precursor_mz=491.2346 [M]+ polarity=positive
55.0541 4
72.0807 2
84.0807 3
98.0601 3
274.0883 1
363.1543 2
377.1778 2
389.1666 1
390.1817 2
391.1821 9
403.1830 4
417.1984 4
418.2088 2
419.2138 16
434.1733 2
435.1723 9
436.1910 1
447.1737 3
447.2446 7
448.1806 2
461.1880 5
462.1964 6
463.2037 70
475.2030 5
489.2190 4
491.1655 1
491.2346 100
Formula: C32H31N2O3+
Class: Organoheterocyclic compounds > Benzopyrans > 1-benzopyrans
Groups: carboxylic acid; aniline nitrogen; benzene ring
Smiles: O=C(O)c1ccccc1C1=c2cc3c4c(c2Oc2c1cc1c5c2CCCN5CCC1)CCC[N+]=4CCC3
Instrument: Orbitrap ID-X
Collision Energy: 75% (normalized)
